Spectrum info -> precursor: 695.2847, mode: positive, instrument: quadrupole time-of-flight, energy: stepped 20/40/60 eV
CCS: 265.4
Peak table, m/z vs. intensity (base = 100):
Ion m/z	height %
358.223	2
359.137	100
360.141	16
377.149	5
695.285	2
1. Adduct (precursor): [2M+Na]+
2. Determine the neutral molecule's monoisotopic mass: 336.1474
3. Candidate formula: C20H20N2O3
4. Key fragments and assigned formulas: 359.137 C20H20N2NaO3+
